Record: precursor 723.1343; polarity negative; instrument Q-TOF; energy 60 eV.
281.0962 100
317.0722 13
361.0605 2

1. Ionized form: [2M-H]-
2. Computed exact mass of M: 362.0703
3. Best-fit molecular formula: C14H19ClN2O5S
4. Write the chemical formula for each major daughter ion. 281.0962 C13H17N2O3S-
5. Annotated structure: c1(Cl)cc(S(=O)(=O)NC(C)CN2CCOCC2)ccc1C(=O)O
